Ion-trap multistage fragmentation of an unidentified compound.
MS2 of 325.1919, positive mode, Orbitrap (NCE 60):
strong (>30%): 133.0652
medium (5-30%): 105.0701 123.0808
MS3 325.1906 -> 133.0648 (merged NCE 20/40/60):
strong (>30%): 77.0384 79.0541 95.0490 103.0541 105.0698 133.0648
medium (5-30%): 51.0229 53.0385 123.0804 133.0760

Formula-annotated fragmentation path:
C20H25N2O2+ -(C11H16N2O)-> C9H9O+
{"adduct": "[M+H]+", "formula": "C20H24N2O2", "smiles": "C1CC(COc2ccncc2)CN(C(=O)c2cc(C)ccc2C)C1"}
